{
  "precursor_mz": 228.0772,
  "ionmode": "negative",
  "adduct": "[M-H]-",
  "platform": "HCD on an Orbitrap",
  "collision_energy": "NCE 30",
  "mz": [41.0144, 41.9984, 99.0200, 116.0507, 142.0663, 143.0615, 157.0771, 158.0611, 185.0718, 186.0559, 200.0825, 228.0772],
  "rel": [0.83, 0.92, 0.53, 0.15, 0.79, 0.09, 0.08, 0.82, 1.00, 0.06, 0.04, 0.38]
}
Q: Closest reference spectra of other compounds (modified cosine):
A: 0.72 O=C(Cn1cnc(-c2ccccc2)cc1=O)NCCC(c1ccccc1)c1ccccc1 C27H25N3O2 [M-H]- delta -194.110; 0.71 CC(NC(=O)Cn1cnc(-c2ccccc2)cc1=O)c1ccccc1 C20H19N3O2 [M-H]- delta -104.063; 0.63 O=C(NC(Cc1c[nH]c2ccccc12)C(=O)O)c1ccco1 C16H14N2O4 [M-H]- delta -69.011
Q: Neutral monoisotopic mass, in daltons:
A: 229.0851
Q: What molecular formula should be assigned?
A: C12H11N3O2
Q: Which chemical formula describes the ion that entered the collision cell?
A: C12H10N3O2-
Q: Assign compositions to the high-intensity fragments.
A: 185.0718 C11H9N2O-, 41.9984 CNO-, 41.0144 CHN2-
Q: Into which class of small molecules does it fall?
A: Organoheterocyclic compounds > Indoles and derivatives > Indoles
Q: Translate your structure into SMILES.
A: C1(N)=NC(=O)C(Cc2c[nH]c3ccccc23)O1
Q: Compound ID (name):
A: (5R)-2-imino-5-(1H-indol-3-ylmethyl)-5H-1,3-oxazol-4-ol
Q: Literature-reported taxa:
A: Streptomyces griseus
